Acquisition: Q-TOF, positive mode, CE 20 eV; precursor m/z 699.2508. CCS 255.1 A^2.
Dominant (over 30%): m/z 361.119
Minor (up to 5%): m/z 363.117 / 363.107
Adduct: [2M+Na]+
Formula: C16H22N2O4S
